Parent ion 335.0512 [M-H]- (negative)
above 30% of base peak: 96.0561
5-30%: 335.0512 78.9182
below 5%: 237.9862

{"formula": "C14H17BrN4O", "fragments": "96.0561 C4H6N3-; 78.9182 Br-", "smiles": "Cc1nc(C)n(C(C)CNC(=O)c2cccc(Br)c2)n1", "instrument": "Orbitrap ID-X", "collision_energy": "NCE 20/30/60 merged"}
